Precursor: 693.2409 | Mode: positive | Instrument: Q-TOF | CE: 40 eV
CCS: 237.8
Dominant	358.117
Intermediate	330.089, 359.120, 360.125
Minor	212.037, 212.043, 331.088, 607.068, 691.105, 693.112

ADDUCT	[2M+Na]+
FORMULA	C19H17N3O3
FRAGMENTS	358.117 C19H17N3NaO3+, 212.043 C9H7N3NaO2+
SMILES	CC1(NC(=O)c2n[nH]c(=O)c3ccccc23)CCOc2ccccc21
